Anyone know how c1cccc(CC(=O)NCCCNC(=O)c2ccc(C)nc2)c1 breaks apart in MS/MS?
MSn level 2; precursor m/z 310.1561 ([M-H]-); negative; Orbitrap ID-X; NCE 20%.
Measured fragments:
ABUNDANT (above 30% of base peak): 192.1133 [C10H14N3O-], 310.1549 [C18H20N3O2-]. LESS ABUNDANT (5-30%): 41.9980 [CNO-], 218.0923 [C11H12N3O2-]. LOW ABUNDANCE (below 5%): 117.0338 [C8H5O-].
